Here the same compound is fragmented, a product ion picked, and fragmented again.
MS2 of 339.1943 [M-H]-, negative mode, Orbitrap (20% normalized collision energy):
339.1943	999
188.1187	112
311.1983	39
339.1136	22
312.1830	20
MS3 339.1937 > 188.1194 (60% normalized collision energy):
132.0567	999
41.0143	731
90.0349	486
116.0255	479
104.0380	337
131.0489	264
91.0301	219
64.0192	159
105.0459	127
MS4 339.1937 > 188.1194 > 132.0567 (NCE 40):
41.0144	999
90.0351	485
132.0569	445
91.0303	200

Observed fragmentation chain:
C18H23N6O- -(C7H9N3O)-> C11H14N3- -(C4H8)-> C7H6N3-
1. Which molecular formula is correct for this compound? C18H24N6O
2. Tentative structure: CCC(C)n1ncc2c(C(=O)Nc3c(C)nn(C)c3C)cc(C)nc21
